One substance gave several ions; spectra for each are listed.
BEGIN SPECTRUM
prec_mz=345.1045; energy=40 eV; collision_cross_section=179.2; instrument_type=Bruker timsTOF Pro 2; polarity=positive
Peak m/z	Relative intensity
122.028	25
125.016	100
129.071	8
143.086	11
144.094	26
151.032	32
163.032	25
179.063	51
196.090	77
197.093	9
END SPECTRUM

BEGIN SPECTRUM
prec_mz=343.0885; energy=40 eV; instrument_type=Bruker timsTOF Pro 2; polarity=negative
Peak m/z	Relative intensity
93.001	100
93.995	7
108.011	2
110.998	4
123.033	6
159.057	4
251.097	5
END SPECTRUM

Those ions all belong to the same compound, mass 344.0972 from 345.1045 as [M+H]+; 344.0958 from 343.0885 as [M-H]-.
formula	C15H21ClN2O3S
fragments	from the [M+H]+ precursor, 196.090 C11H15ClN+; 151.032 C9H8Cl+; 144.094 C11H12+; 125.016 C7H6Cl+; 122.028 C3H8NO2S+
smiles	CCS(=O)(=O)NCC(=O)N1CCCCC1c1cccc(Cl)c1
